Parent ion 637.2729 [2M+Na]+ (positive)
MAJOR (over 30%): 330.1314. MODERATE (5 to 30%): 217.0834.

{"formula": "C16H21NO5", "precursor_ion": "C32H42N2NaO10+", "smiles": "C1OCCN(C(=O)CCOc2ccc(C)c(C)c2)C1C(=O)O", "instrument": "Bruker timsTOF Pro 2", "collision_energy": "40 eV", "ccs": "236.9"}
